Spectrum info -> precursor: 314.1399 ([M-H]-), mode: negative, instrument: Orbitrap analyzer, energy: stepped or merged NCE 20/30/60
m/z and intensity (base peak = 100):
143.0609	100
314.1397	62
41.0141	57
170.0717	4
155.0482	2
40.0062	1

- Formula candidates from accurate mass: C11H27ClN3O3P (-2.2 ppm), C11H18F5N5 (-3.4 ppm), C19H17N5 (-3.9 ppm), C13H21F4NO3 (+4.5 ppm); 17 CHNOPSFCl formulas within 5 ppm
- Molecular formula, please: C19H17N5
- Proposed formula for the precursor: C19H16N5-
- Interpreted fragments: 170.0717 C10H8N3-, 143.0609 C9H7N2-, 41.0141 CHN2-
- Functional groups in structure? aniline nitrogen; nitrile; guanidine; benzene ring; pyridine
- Deduced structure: c1ccc2ncccc2c1NC(=NC(C)c1ccccc1)NC#N
